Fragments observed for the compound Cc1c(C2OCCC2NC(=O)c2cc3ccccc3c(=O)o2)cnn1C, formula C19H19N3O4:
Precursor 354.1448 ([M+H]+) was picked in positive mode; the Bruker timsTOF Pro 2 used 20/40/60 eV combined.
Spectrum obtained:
m/e  height
258.076  100
145.029  71
89.039  59
354.145  20
336.135  20
117.034  20
109.076  19
228.066  17
CCS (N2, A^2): 191.9
